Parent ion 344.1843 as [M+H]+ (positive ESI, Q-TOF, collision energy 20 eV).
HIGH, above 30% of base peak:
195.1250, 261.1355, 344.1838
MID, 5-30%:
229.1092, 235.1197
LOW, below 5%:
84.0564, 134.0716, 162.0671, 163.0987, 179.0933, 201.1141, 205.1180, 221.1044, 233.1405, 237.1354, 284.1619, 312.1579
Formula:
C16H21N7O2
Inferred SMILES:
COC1CC(c2nc(C)n[nH]2)N(Cc2cc(-c3cnn(C)c3)no2)C1
